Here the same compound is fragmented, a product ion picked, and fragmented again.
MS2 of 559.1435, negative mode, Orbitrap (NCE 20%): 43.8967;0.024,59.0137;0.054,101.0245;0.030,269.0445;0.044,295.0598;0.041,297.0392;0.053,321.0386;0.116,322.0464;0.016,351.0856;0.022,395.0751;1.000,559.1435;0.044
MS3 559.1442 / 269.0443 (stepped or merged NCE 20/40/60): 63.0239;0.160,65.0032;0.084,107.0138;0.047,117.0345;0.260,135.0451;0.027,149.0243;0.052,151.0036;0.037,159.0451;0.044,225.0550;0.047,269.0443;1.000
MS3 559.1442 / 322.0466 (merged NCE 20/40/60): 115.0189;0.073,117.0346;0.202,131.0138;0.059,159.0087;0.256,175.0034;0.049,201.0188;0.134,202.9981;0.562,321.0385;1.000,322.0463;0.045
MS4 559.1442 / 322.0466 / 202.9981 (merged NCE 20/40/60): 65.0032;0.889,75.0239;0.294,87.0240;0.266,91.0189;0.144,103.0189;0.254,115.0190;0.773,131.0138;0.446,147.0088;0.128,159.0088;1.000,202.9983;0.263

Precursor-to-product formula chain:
C27H27O13-, minus C12H18O8 gives C15H9O5-
C27H27O13-, minus C9H17O7 gives C18H10O6-, minus C8H7O gives C10H3O5-
1. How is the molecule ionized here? [M-H]-
2. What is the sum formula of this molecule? C27H28O13
3. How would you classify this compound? Flavonoid glycosides
4. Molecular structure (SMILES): CC1OC(c2c(O)cc3oc(-c4ccc(O)cc4)cc(=O)c3c2O)C(OC2OC(C)C(O)C(O)C2O)C(O)C1=O
5. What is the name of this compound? Apimaysin
